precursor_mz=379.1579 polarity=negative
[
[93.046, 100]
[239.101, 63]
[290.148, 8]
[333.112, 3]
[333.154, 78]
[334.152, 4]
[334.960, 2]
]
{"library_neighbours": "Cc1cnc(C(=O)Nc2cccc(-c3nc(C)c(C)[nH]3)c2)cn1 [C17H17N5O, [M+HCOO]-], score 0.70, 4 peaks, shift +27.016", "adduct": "[M+HCOO]-", "formula": "C17H20F2N4O", "fragments": "333.154 C17H19F2N4O-, 239.101 C12H13F2N2O-, 93.046 C5H5N2-", "smiles": "CC(NC(=O)N1CCC(c2ccc(F)c(F)c2)CC1)c1cn[nH]c1", "instrument": "Bruker timsTOF Pro 2", "collision_energy": "20 eV", "ccs": "262.0"}
